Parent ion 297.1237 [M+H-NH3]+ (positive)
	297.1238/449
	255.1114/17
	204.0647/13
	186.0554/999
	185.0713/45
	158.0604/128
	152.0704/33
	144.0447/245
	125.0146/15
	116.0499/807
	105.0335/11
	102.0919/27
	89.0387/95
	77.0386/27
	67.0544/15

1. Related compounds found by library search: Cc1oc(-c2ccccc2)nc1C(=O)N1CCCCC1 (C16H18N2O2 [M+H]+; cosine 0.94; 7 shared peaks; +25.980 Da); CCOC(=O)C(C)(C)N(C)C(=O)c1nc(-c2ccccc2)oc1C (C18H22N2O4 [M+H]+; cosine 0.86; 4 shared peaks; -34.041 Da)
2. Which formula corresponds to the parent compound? C17H19N3O3
3. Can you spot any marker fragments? 77.0386 = phenyl
4. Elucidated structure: Cc1oc(-c2ccccc2)nc1C(=O)NC1CCC(C(N)=O)C1
5. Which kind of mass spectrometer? Bruker timsTOF Pro 2
6. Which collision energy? 20/40/60 eV combined
7. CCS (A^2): 165.9
